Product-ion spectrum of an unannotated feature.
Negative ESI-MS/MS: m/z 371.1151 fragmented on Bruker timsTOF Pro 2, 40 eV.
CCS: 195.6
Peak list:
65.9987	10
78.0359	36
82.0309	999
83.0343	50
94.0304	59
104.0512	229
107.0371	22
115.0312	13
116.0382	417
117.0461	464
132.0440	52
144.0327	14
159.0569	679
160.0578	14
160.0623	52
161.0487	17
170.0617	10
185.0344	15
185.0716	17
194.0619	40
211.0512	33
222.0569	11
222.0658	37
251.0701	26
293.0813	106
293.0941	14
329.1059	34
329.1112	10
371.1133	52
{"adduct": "[M-H]-", "formula": "C21H16N4O3", "smiles": "Cc1onc(-c2ccncc2)c1C(=O)Nc1ccc(Oc2ccncc2)cc1", "name": "5-methyl-3-(pyridin-4-yl)-N-[4-(pyridin-4-yloxy)phenyl]-1,2-oxazole-4-carboxamide"}
